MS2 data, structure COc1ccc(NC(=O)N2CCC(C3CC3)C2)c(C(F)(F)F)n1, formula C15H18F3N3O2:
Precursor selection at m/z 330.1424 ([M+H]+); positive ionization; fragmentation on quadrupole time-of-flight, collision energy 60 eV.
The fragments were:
Peak m/z,I
67.055,85
77.039,64
79.055,35
81.071,33
91.055,61
93.070,65
95.086,80
137.039,57
165.034,37
171.037,81
193.030,35
199.032,100
CCS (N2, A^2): 172.8
